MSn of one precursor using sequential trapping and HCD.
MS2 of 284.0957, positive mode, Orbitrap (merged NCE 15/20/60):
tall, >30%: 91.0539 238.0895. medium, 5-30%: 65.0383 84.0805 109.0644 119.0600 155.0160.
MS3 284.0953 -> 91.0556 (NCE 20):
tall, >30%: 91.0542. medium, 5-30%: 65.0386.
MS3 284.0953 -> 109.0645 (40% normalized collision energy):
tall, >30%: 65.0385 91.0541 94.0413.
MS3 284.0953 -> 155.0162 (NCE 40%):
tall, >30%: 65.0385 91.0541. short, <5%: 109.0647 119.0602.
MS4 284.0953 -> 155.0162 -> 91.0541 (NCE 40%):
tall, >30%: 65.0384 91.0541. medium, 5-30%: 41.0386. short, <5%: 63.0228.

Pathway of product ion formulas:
C13H18NO4S+ -(C6H11NO2)-> C7H7O2S+ -(O2S)-> C7H7+
1. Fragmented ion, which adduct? [M+H]+
2. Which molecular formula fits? C13H17NO4S
3. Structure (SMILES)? c1(C)ccc(S(=O)(=O)N2CCCCC2C(=O)O)cc1
